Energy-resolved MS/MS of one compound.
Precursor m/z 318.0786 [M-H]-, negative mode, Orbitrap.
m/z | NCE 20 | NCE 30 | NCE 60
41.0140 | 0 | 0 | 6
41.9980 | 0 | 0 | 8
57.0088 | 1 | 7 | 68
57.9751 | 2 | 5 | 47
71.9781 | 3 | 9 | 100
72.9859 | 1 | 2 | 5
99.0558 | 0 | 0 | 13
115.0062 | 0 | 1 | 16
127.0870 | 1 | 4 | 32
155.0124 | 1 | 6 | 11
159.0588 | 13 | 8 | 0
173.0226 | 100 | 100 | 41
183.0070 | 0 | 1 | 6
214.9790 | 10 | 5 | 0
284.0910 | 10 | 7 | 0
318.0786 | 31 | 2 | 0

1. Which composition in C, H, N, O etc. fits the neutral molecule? C11H18ClN5O2S
2. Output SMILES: CCOCCCNC(=S)NNC(=O)c1nn(C)cc1Cl
